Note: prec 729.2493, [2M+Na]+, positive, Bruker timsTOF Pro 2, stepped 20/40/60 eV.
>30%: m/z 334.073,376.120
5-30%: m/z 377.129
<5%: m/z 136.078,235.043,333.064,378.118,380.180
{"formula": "C17H23NO5S", "smiles": "CC(C)S(=O)c1ccc(C(=O)N(CC(=O)O)C2CCOCC2)cc1"}
